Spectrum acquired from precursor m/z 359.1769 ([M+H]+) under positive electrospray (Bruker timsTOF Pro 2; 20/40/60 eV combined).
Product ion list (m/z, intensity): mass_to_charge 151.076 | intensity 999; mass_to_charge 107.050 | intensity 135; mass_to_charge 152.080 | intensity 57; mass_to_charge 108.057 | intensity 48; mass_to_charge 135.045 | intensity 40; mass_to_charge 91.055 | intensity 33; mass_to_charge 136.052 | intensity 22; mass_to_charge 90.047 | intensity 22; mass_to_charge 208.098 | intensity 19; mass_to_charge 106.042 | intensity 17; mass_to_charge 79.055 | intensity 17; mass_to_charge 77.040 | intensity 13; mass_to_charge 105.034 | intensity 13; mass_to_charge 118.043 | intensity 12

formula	C20H23FN2O3
smiles	COc1ccc(CN(C)C(=O)NC2CC2c2ccc(F)cc2)cc1OC
